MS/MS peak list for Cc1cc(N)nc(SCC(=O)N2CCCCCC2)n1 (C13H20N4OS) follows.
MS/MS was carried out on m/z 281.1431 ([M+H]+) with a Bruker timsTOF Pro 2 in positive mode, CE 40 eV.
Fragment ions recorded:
m/z 95.061, intensità 34 <C5H7N2+> | m/z 98.097, intensità 3 <C6H12N+> | m/z 154.044, intensità 100 <C6H8N3S+> | m/z 182.039, intensità 20 <C7H8N3OS+>
